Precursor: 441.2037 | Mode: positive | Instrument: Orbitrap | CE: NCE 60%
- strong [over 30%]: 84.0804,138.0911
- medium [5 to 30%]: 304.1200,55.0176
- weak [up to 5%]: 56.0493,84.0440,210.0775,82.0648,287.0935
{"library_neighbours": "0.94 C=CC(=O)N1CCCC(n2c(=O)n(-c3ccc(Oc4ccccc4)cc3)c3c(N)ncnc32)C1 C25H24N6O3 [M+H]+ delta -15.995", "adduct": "[M+H]+", "formula": "C25H24N6O2", "fragments": "304.1200 C17H14N5O+, 138.0911 C8H12NO+, 84.0804 C5H10N+, 56.0493 C3H6N+, 55.0176 C3H3O+", "diagnostic_ions": "84.0804 = tetrahydropyridinium (piperidine type)", "groups": "amide; benzene ring; piperidine; pyrazole; pyrimidine", "name": "Ibrutinib", "smiles": "C=CC(=O)N1CCCC(n2nc(-c3ccc(Oc4ccccc4)cc3)c3c(N)ncnc32)C1"}
